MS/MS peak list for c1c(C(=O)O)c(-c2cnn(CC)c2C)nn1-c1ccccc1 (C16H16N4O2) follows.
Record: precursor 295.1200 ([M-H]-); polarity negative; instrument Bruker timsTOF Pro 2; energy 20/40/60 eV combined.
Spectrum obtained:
intense [over 30%] at m/z 223.099 [C13H11N4-] 251.130 [C15H15N4-].
moderate [5 to 30%] at m/z 106.041 143.063 [C9H7N2-] 222.091.
faint [up to 5%] at m/z 92.051 [C6H6N-] 119.048 236.107.
